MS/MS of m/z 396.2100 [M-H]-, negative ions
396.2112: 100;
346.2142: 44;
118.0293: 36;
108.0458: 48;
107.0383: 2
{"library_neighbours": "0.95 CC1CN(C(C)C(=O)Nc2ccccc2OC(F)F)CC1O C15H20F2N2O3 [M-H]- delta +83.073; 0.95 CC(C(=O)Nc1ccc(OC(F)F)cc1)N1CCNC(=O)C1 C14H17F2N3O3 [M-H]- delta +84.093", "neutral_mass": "397.2177", "formula": "C20H29F2N3O3", "smiles": "CC(C(=O)Nc1ccccc1OC(F)F)N1CCN(CC2CCOCC2)CC1", "instrument": "Bruker timsTOF Pro 2", "collision_energy": "20/40/60 eV combined", "ccs": "200.9"}
